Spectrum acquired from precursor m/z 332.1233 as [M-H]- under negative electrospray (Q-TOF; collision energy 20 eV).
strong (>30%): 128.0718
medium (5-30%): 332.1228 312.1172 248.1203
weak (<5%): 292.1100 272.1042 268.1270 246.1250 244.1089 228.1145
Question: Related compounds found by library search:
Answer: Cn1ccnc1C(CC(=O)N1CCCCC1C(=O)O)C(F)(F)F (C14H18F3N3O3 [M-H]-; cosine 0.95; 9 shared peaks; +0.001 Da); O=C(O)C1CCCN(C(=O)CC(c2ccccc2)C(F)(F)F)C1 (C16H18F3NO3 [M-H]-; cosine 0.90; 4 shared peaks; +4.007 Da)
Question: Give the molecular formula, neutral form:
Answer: C14H18F3N3O3
Question: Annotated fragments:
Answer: 312.1172 C14H16F2N3O3-, 292.1100 C14H15FN3O3-, 248.1203 C13H15FN3O-, 128.0718 C6H10NO2-
Question: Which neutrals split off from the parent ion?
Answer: FH (hydrogen fluoride) to 312.1172
Question: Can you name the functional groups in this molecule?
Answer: carboxylic acid; amide; imidazole; trifluoromethyl
Question: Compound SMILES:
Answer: O=C(O)C(C)N(C(=O)CC(c1nccn1C)C(F)(F)F)C1CC1
